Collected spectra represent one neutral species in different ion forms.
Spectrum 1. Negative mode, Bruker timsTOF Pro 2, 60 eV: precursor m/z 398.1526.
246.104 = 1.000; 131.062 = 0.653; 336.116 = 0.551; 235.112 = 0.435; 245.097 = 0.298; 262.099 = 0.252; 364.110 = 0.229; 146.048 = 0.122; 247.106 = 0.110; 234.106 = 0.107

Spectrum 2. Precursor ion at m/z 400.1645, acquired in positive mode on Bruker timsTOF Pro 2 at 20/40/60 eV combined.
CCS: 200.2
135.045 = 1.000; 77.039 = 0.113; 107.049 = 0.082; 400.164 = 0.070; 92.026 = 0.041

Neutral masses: 399.1599 from 398.1526 as [M-H]-, 399.1572 from 400.1645 as [M+H]+.
MolecularFormula: C24H21N3O3. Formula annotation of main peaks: from the [M+H]+ precursor, 135.045 C8H7O2+, 107.049 C7H7O+, 77.039 C6H5+. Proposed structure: COc1cccc(C(=O)Nc2ccc(C)cc2-c2nc3ccc(C)cc3nc2O)c1.
